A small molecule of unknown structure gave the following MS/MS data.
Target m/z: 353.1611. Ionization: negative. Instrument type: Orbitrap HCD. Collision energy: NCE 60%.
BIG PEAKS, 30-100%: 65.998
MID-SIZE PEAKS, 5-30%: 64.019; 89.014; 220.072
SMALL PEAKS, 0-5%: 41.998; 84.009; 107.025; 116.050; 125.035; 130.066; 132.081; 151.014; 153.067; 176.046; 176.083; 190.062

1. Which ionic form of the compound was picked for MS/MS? [M-H]-
2. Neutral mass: 354.1692
3. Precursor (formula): C19H21N4O3-
4. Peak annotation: 220.072 C10H10N3O3-, 89.014 C5HN2-, 64.019 C4H2N-
5. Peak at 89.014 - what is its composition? C5HN2-
6. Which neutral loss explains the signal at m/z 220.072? C9H11N
7. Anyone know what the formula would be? C19H22N4O3
8. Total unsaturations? 11
9. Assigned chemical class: Indoles and derivatives
10. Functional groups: amide, aniline nitrogen, benzene ring, morpholine, pyrimidine
11. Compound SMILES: CC1Cc2ccccc2N1C(=O)Cc1nc(=O)cc(N2CCOCC2)[nH]1
